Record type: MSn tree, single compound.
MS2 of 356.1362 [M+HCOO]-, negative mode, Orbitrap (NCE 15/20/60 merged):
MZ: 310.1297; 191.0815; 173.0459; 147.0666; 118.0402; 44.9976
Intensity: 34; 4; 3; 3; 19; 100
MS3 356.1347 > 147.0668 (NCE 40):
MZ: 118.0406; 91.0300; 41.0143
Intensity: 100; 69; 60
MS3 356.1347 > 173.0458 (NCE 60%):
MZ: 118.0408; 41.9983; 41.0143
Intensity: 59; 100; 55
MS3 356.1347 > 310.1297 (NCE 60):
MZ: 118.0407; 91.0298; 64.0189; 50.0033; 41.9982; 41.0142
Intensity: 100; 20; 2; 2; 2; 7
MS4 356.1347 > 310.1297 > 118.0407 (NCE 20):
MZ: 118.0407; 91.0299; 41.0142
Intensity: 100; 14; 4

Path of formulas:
C17H18N5O4- -(C9H13NO3)-> C8H5N4O-
C17H18N5O4- -(CH2O2)-> C16H16N5O2- -(C10H12N2O2)-> C6H4N3-
Formula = C16H17N5O2
Smiles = O(C)c1ccc(CNC(=O)NCc2nnc3ccccn23)cc1
Name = 1-(4-methoxybenzyl)-3-([1,2,4]triazolo[4,3-a]pyridin-3-ylmethyl)urea
